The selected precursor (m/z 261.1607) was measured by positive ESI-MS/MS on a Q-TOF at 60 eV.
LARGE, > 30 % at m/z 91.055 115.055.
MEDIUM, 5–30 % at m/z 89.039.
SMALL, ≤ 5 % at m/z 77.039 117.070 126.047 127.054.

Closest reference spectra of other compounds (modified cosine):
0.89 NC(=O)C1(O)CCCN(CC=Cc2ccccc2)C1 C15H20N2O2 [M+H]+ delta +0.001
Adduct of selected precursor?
[M+H]+
Monoisotopic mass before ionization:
260.1525
Formula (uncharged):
C15H20N2O2
Molecular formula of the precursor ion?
C15H21N2O2+
Interpret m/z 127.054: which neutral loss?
C5H14N2O2
What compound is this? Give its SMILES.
C#CCOc1ccccc1CNC(=O)N(C)C(C)C
